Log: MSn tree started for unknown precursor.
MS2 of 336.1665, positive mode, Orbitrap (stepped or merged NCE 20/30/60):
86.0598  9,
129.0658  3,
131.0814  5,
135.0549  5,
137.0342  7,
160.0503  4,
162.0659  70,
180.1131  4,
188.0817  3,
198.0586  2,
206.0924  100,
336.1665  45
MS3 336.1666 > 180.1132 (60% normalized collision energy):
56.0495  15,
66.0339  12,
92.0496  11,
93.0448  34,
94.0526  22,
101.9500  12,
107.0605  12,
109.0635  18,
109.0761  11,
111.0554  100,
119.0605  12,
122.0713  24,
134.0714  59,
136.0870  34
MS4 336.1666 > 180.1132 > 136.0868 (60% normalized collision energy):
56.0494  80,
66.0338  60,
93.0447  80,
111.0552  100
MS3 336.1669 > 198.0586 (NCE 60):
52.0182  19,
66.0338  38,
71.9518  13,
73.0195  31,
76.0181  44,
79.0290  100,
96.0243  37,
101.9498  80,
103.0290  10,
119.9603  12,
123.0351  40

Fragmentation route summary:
C15H22N5O4+ -(C6H8N2O3)-> C9H14N3O+ -(C2H4O)-> C7H10N3+
{"adduct": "[M+H]+", "formula": "C15H21N5O4", "smiles": "NC(=O)C1CN(C(=O)Nc2ccc(N3CCOCC3)nc2)CCO1", "name": "N4-[6-(morpholin-4-yl)pyridin-3-yl]morpholine-2,4-dicarboxamide"}
